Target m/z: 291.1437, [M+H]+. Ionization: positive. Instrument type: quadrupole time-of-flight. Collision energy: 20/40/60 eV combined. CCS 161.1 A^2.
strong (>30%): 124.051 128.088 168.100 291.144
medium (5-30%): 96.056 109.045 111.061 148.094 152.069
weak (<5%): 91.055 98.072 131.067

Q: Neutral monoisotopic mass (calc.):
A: 290.1354
Q: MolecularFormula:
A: C12H17F3N4O
Q: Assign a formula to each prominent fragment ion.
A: 168.100 C7H13F3N+; 128.088 C7H11FN+; 124.051 C5H6N3O+
Q: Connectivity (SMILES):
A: Cn1ccc(NC(=O)N2CCC(C(F)(F)F)C2(C)C)n1
Q: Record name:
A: 2,2-dimethyl-N-(1-methyl-1H-pyrazol-3-yl)-3-(trifluoromethyl)pyrrolidine-1-carboxamide
